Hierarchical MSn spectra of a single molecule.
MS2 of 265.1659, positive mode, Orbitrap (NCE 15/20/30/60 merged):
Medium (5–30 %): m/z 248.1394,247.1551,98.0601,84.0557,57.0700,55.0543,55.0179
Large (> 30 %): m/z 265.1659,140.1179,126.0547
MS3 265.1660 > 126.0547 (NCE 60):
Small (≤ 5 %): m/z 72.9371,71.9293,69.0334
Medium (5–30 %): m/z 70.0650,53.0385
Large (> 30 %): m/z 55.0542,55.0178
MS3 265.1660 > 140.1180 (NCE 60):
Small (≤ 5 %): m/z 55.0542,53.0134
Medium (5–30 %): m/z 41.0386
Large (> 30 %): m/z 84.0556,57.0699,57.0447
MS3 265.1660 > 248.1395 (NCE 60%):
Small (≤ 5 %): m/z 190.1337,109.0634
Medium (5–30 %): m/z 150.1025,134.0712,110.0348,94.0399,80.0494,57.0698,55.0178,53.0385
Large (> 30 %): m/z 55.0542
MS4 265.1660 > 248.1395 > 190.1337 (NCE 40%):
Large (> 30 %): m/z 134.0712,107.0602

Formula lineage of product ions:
C13H21N4O2+ -(C7H13N3)-> C6H8NO2+
C13H21N4O2+ -(C6H7NO2)-> C7H14N3+
C13H21N4O2+ -(H3N)-> C13H18N3O2+ -(C2H2O2)-> C11H16N3+
Adduct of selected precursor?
[M+H]+
Elemental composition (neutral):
C13H20N4O2
SMILES:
CC(C)Cn1cc(NC(=O)C2CCNC(=O)C2)cn1
